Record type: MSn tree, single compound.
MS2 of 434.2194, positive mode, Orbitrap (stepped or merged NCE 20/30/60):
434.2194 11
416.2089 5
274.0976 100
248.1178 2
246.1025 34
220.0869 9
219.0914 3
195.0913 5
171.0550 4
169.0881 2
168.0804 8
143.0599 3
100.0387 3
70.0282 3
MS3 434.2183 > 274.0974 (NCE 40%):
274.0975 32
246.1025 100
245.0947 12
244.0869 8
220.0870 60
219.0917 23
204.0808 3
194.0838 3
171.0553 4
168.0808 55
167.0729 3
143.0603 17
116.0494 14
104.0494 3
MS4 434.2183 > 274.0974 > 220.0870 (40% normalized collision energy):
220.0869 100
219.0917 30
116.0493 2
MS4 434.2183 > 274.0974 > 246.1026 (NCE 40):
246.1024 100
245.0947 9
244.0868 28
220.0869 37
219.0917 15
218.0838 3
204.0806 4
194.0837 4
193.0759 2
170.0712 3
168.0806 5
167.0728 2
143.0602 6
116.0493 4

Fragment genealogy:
C24H28N5O3+ -(C7H16N2O2)-> C17H12N3O+ -(CO)-> C16H12N3+
Ionized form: [M+H]+. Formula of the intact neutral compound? C24H27N5O3. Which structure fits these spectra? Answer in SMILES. O=C(CCCCCCNC(=O)c1cnc(N(c2ccccc2)c2ccccc2)nc1)NO.
